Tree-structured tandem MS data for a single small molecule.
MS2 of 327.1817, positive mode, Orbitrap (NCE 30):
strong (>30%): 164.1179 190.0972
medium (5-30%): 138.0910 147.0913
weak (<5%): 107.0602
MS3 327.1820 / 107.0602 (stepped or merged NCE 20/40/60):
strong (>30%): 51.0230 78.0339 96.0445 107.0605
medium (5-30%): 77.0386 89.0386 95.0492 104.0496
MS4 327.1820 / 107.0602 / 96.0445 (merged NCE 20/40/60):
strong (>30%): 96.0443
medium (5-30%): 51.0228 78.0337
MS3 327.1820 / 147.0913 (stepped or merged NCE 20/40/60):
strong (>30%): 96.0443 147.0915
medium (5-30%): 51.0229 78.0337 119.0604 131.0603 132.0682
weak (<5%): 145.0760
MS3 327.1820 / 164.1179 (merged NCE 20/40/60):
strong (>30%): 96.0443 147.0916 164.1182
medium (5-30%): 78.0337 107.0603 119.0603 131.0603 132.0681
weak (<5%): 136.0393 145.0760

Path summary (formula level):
C18H23N4O2+, minus C12H16N2O2 gives C6H7N2+
C18H23N4O2+, minus C9H12N2O2 gives C9H11N2+
C18H23N4O2+, minus C9H9NO2 gives C9H14N3+
Question: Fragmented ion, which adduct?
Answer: [M+H]+
Question: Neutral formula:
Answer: C18H22N4O2
Question: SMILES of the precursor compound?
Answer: C1CN(c2ccccn2)CC1NC(=O)Nc1cccc(OCC)c1
